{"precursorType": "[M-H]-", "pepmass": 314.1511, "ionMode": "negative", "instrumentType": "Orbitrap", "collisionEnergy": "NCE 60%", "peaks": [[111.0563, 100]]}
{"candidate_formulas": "C17H21N3O3 (+0.3 ppm), C10H21N9OS (-1.9 ppm), C11H22N7O2P (+3.5 ppm), C12H21F4N3O2 (+4.4 ppm); 17 CHNOPSFCl formulas within 5 ppm", "formula": "C17H21N3O3", "precursor_ion": "C17H20N3O3-", "fragments": "111.0563 C5H7N2O-", "rdbe": "9", "groups": "carboxylic acid, tertiary amine, aniline nitrogen, benzene ring, piperidine", "smiles": "CN(Cc1nc(C(=O)O)co1)C1CCCN(c2ccccc2)C1"}
